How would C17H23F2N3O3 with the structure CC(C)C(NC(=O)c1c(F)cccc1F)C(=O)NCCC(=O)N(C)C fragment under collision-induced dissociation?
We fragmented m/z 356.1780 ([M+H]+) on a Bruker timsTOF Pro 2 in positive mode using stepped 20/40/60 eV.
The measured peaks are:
Tall (> 30 %): m/z 117.103 [C5H13N2O+]	141.015 [C7H3F2O+]	212.089 [C11H12F2NO+]
Medium (5–30 %): m/z 100.076 [C5H10NO+]	113.020 [C6H3F2+]	240.084 [C12H12F2NO2+]	311.121 [C15H17F2N2O3+]
Short (≤ 5 %): m/z 72.045 [C3H6NO+]	356.179 [C17H24F2N3O3+]
CCS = 179.2
